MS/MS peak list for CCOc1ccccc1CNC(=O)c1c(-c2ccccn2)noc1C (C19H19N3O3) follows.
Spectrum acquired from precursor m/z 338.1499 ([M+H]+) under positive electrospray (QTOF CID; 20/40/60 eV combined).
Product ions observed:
338.1511,21 [C19H20N3O3+]
187.0513,24 [C10H7N2O2+]
145.0405,10 [C8H5N2O+]
135.0816,100 [C9H11O+]
117.0708,3 [C9H9+]
117.0455,3 [C7H5N2+]
115.0554,3 [C9H7+]
107.0864,9 [C8H11+]
107.0501,11 [C7H7O+]
105.0707,2 [C8H9+]
91.0553,48 [C7H7+]
79.0554,3 [C6H7+]
78.0352,5 [C5H4N+]
77.0396,4 [C6H5+]
Ion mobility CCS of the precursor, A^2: 178.6
